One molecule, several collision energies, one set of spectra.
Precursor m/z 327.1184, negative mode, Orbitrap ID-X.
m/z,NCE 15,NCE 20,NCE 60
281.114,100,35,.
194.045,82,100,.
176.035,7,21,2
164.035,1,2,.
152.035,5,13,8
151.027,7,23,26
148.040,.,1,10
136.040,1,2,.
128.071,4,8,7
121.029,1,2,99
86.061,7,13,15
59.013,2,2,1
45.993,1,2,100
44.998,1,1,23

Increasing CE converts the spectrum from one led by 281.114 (C13H17N2O5-) to one led by 45.993 (NO2-).
ADDUCT	[M+HCOO]-
FORMULA	C13H18N2O5
SMILES	CC(C)C(=O)NC(CO)C(O)c1ccc([N+](=O)[O-])cc1
NAME	Corynecin III
